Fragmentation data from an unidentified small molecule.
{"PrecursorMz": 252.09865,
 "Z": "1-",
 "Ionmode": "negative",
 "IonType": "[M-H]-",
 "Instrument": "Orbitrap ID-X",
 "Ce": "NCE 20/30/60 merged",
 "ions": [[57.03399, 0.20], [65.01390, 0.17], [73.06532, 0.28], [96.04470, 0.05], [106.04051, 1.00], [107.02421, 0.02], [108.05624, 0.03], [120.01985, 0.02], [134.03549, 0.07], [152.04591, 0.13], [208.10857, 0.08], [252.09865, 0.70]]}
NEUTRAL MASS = 253.1063
NEUTRAL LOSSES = C5H8O2 (C5H8O2 (Boc group as isobutene + CO2)) to 152.04591
FORMULA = C11H15N3O4
SMILES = CC(C)(C)OC(=O)N1Cc2[nH]ncc2C1C(=O)O
NAME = (R)-5-(TERT-BUTOXYCARBONYL)-2,4,5,6-TETRAHYDROPYRROLO[3,4-C]PYRAZOLE-4-CARBOXYLIC ACID
